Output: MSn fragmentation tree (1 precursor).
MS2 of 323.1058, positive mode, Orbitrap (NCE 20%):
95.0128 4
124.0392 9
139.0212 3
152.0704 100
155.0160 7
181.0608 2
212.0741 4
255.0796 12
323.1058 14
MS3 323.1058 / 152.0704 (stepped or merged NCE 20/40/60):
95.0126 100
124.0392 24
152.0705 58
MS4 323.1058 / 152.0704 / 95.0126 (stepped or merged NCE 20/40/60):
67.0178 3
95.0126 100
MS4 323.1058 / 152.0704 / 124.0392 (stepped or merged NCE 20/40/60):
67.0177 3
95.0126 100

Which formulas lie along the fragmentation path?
C15H19N2O4S+, minus C7H9NO2S gives C8H10NO2+, minus C3H7N gives C5H3O2+
C15H19N2O4S+, minus C7H9NO2S gives C8H10NO2+, minus C2H4 gives C6H6NO2+
- Which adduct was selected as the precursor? [M+H]+
- Anyone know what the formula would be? C15H18N2O4S
- Structure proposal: Cc1ccc(S(=O)(=O)NCCCNC(=O)c2ccco2)cc1
